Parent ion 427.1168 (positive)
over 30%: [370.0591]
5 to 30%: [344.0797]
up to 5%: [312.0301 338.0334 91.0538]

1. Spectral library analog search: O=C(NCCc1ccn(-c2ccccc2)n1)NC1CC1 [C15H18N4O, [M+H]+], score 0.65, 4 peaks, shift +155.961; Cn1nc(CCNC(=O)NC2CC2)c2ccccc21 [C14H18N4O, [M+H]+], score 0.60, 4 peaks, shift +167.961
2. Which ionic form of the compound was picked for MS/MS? [M+H]+
3. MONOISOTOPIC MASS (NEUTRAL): 426.1095
4. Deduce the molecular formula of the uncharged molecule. C21H19ClN4O4
5. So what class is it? Quinoline carboxamides
6. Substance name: Lenvatinib
7. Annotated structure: COc1cc2nccc(Oc3ccc(NC(=O)NC4CC4)c(Cl)c3)c2cc1C(N)=O
8. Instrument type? Orbitrap ID-X
9. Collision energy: NCE 45
